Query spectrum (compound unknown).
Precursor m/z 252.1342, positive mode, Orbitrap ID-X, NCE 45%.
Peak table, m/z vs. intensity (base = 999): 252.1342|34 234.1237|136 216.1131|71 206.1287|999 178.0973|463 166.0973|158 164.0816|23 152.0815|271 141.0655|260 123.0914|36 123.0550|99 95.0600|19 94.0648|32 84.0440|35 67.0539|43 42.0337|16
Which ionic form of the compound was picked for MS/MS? [M+H]+
Neutral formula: C12H17N3O3
Which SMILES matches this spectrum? COc1cc(C)nc(N2CCCC(C(=O)O)C2)n1
